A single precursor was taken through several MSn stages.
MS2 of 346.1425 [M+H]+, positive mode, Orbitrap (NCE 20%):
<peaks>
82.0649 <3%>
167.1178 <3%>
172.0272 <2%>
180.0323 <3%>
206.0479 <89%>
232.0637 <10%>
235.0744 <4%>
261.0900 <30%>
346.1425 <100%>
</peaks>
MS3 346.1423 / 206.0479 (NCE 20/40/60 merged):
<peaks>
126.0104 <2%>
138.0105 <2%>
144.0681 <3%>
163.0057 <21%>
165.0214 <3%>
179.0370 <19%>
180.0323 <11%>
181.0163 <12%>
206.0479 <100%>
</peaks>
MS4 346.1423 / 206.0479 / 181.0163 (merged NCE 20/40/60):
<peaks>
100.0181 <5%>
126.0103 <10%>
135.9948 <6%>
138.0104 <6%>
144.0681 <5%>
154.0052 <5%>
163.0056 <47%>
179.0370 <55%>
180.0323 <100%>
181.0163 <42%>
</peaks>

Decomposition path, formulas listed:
C17H21ClN5O+, minus C7H12N2O gives C10H9ClN3+
FORMULA: C17H20ClN5O
SMILES: O=C(CN1CCN(c2ccc3cc(Cl)cnc3n2)CC1)NC1CC1
